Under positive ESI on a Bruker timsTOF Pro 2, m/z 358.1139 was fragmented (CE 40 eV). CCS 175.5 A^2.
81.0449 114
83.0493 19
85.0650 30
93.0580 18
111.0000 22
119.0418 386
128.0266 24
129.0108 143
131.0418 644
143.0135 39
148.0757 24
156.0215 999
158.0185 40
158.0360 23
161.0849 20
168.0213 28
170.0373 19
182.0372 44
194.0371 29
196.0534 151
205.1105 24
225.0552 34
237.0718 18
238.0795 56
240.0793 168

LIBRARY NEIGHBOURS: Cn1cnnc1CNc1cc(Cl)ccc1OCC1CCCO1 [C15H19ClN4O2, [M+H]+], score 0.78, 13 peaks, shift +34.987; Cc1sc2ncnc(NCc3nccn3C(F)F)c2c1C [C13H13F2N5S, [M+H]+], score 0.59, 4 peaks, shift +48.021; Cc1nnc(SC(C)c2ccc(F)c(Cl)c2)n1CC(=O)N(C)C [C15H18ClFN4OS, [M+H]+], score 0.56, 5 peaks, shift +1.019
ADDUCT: [M+H]+
NEUTRAL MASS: 357.1056
FORMULA: C16H18ClF2N3O2
PRECURSOR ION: C16H19ClF2N3O2+
FRAGMENTS: 240.0793 C12H15ClNO2+, 156.0215 C7H7ClNO+, 131.0418 C5H5F2N2+, 119.0418 C4H5F2N2+, 81.0449 C4H5N2+
GROUPS: aniline nitrogen; benzene ring; imidazole; aryl chloride
SMILES: FC(F)n1ccnc1CNc1cc(Cl)ccc1OCC1CCCO1
NAME: 5-chloro-N-{[1-(difluoromethyl)-1H-imidazol-2-yl]methyl}-2-[(oxolan-2-yl)methoxy]aniline
